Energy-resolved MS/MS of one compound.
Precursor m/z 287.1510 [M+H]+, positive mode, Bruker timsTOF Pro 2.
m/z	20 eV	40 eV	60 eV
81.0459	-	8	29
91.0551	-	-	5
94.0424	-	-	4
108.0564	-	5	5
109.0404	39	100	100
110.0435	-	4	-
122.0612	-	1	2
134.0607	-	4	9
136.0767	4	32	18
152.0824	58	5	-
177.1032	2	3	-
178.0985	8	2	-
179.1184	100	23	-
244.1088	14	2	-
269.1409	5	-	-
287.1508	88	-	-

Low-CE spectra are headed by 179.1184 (C10H15N2O+); high-CE spectra are headed by 109.0404 (C5H5N2O+).
What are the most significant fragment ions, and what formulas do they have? 244.1088 C13H14N3O2+; 179.1184 C10H15N2O+; 152.0824 C7H10N3O+; 136.0767 C8H10NO+; 109.0404 C5H5N2O+; 81.0459 C4H5N2+. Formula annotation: C15H18N4O2. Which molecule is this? 3-[4-(2-methyl-1H-imidazole-4-carbonyl)piperazin-1-yl]phenol. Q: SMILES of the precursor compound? Cc1nc(C(=O)N2CCN(c3cccc(O)c3)CC2)c[nH]1.
